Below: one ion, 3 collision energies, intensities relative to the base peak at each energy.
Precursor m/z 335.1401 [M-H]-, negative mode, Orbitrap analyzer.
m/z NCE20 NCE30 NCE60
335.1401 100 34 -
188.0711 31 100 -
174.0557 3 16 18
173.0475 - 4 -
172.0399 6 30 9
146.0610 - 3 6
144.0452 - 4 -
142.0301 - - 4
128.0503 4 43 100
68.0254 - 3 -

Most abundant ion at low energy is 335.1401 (C20H19N2O3-); at high energy it is 128.0503 (C9H6N-).
{"fragments": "188.0711 C11H10NO2-; 174.0557 C10H8NO2-; 172.0399 C10H6NO2-; 128.0503 C9H6N-", "formula": "C20H20N2O3", "name": "methyl1-[2-(2,3-dimethylanilino)-2-oxoethyl]-1H-indole-3-carboxylate", "smiles": "COC(=O)c1cn(CC(=O)Nc2cccc(C)c2C)c2ccccc12"}
